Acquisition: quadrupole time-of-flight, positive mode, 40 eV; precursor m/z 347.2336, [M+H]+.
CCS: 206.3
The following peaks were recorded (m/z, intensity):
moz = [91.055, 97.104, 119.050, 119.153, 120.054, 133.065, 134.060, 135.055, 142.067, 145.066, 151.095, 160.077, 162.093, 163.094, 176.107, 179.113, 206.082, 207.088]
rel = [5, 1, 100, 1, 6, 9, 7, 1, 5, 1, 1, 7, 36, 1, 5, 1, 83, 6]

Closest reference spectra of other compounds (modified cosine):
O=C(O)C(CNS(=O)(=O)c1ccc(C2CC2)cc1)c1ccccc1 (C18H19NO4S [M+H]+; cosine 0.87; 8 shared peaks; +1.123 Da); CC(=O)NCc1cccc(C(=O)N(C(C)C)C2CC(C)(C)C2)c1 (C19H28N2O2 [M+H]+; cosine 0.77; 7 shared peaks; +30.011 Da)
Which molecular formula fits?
C20H30N2O3
MS2 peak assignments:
206.082 C11H12NO3+, 176.107 C11H14NO+, 162.093 C10H12NO+, 160.077 C10H10NO+, 134.060 C8H8NO+, 133.065 C9H9O+, 119.050 C8H7O+, 91.055 C7H7+
Which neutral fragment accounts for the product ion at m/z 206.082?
C9H19N
Structural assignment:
CC(OC1CCCCCC1)C(=O)NCc1cccc(C(=O)N(C)C)c1
